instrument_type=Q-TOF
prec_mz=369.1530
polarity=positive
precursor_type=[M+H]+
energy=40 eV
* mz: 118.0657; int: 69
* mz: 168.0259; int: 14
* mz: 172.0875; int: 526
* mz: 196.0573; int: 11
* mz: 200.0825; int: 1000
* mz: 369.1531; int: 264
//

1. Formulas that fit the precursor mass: C9H21ClF4N8O (-1.6 ppm), C20H18F2N4O (+2.3 ppm), C13H25ClF4N2O3 (-8.9 ppm), C22H21FO4 (+9.1 ppm); 91 CHNOPSFCl formulas within 10 ppm
2. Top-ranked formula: C20H18F2N4O
3. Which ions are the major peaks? 200.0825 C11H10N3O+
4. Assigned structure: Cn1c(CC(=O)N2CCCc3cc(F)c(F)cc32)nnc1-c1ccccc1
